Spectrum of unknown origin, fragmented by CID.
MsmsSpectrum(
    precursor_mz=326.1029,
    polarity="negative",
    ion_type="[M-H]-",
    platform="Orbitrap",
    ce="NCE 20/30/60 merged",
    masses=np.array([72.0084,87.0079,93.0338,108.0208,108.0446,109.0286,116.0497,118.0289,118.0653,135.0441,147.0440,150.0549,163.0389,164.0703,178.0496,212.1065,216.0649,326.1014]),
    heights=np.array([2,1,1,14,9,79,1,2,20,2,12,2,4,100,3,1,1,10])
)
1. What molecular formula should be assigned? C18H17NO5
2. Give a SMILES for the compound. O=C(O)C(Cc1ccccc1)NC(=O)C1COc2ccccc2O1
